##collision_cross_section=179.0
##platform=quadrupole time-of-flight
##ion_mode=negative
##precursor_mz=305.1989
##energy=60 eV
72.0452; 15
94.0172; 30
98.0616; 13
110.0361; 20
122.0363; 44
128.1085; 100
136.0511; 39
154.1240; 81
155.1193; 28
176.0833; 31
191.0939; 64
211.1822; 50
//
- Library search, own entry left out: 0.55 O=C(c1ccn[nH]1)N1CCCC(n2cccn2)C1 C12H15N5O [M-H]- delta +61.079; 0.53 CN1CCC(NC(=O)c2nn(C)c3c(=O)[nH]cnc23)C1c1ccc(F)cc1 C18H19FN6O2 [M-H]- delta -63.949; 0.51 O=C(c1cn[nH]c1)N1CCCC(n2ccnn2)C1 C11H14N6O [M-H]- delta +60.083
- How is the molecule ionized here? [M-H]-
- Which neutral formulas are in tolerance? C9H26N10S (-0.3 ppm), C16H26N4O2 (+2.0 ppm), C14H31N2O3P (-3.4 ppm), C15H30O6 (+6.3 ppm), C14H25F3N4 (+9.9 ppm); 12 CHNOPSFCl formulas within 10 ppm
- Determine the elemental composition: C16H26N4O2
- Structural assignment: CC(C(=O)NC1CCN(C(=O)c2cn[nH]c2)CC1)C(C)(C)C
